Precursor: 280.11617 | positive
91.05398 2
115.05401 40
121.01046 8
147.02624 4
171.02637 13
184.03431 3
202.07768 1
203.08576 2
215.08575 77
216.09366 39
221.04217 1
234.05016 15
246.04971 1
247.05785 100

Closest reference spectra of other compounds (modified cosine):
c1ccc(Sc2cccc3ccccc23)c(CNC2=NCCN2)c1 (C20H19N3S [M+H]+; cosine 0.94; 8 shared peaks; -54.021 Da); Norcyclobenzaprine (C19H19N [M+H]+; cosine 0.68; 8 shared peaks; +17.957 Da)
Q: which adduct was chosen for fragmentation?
[M+H]+
Which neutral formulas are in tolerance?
C12H16F3NO3 (+2.4 ppm), C18H17NS (+2.6 ppm), C10H13N7O3 (+3.2 ppm), C9H18ClN5O3 (-3.3 ppm); 10 CHNOPSFCl formulas within 5 ppm
Formula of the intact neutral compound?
C18H17NS
Which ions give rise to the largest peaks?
247.05785 C17H11S+, 234.05016 C16H10S+, 121.01046 C7H5S+
Unsaturation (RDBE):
11
What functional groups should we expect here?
secondary amine; benzene ring
Inferred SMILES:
CNCc1ccccc1Sc1cccc2ccccc12
Record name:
IFN alpha-IFNAR-IN-1
Instrument:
Orbitrap ID-X
Collision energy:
60% (normalized)
